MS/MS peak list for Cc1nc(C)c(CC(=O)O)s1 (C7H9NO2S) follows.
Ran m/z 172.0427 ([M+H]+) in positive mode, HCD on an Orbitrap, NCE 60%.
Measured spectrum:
127.0446,100 126.0368,89 112.0211,5 94.0648,6 86.0181,15 85.0103,42 70.9946,54 68.0491,5 58.9947,13 44.9792,15 42.0337,9
